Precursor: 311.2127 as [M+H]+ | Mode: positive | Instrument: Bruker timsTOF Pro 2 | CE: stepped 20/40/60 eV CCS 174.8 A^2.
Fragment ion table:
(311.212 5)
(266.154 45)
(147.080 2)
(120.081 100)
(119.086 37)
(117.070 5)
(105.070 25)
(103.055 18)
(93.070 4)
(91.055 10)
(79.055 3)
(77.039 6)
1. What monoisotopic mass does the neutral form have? 310.2045
2. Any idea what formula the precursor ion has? C20H27N2O+
3. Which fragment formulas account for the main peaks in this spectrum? 266.154 C18H20NO+, 120.081 C8H10N+, 119.086 C9H11+, 105.070 C8H9+, 103.055 C8H7+
4. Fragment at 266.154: C18H20NO+
5. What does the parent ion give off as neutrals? C2H7N (dimethylamine or ethylamine) to 266.154
6. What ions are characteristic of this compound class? 91.055 = benzyl/tropylium; 77.039 = phenyl
7. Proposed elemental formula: C20H26N2O
8. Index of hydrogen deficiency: 9
9. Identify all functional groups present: amide, tertiary amine, benzene ring
10. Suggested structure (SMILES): Cc1cccc(CCC(=O)NCC(c2ccccc2)N(C)C)c1
